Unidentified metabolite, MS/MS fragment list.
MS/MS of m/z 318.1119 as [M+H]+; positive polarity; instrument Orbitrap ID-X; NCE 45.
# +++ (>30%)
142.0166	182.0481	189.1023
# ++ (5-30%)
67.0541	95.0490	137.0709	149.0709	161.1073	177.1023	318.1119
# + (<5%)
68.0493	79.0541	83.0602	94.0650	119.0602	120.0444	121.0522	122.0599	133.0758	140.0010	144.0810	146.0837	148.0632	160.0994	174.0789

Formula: C15H16ClN5O
Smiles: O=c1ccc(C2CC2)nn1CC1CN(c2ncc(Cl)cn2)C1
